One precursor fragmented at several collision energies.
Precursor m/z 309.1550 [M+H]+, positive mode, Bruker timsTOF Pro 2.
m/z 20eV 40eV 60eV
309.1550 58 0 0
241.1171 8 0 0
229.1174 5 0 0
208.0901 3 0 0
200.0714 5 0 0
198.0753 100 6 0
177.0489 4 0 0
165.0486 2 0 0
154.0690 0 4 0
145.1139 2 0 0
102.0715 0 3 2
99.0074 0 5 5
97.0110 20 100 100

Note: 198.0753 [C10H13FNS+] is the top peak at low CE, replaced by 97.0110 [C5H5S+] once the energy is high.
1. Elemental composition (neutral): C15H21FN4S
2. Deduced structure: CN(Cc1ncc[nH]1)CC1CC(F)CN1Cc1cccs1
